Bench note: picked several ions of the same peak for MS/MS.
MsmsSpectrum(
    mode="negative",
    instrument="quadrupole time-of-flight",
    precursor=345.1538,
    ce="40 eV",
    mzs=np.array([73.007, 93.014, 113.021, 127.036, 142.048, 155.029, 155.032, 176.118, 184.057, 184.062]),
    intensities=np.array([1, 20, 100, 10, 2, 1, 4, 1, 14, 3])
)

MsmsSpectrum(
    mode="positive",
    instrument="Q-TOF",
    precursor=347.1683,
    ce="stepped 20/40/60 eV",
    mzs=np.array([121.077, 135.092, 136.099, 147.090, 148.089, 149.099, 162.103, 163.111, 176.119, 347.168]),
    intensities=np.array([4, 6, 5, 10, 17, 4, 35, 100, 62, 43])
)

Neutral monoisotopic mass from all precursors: 346.1611 from 345.1538 as [M-H]-; 346.1610 from 347.1683 as [M+H]+.
Empirical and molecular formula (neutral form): C18H20F2N4O
Which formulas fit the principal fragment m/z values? from the [M+H]+ precursor, 147.090 C9H11N2+; 136.099 C8H12N2+
Proper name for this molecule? N-[(3,5-difluorophenyl)methyl]-2-{2-ethyl-5H,6H,7H,8H-pyrido[3,4-d]pyrimidin-7-yl}acetamide
SMILES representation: C(C(=O)NCc1cc(F)cc(F)c1)N1CCc2cnc(CC)nc2C1
